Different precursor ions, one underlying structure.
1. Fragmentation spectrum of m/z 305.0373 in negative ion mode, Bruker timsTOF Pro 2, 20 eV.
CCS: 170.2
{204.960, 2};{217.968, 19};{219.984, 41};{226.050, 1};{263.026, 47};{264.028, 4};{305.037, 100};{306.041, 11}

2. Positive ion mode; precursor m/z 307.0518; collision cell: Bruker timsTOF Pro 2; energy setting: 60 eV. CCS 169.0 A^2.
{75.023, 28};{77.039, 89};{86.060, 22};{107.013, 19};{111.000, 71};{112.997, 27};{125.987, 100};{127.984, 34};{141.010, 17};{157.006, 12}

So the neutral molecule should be 306.0446 from 305.0373 as [M-H]-, 306.0445 from 307.0518 as [M+H]+.
FORMULA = C11H15ClN2O4S
FRAGMENTS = from the [M+H]+ precursor, 141.010 C7H6ClO+, 111.000 C6H4Cl+, 86.060 C4H8NO+, 77.039 C6H5+, 75.023 C6H3+
SMILES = COc1ccc(S(=O)(=O)NCCNC(C)=O)cc1Cl
